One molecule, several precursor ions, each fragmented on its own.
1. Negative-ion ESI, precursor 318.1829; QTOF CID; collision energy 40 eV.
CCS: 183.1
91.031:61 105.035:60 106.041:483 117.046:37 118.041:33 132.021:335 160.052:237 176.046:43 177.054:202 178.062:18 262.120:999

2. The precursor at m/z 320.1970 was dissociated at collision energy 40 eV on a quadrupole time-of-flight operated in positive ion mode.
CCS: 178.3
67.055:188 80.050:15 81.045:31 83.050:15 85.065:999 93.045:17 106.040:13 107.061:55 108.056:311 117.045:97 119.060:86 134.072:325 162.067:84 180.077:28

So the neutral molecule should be 319.1902 from 318.1829 as [M-H]-; 319.1897 from 320.1970 as [M+H]+.
formula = C17H25N3O3
fragments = from the [M-H]- precursor, 262.120 C13H16N3O3-, 160.052 C8H6N3O-, 132.021 C6H2N3O-, 106.041 C5H4N3-, 91.031 C5H3N2-
smiles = CC(OCC1CCCO1)C(=O)Nc1cc(C#N)cn1C(C)(C)C
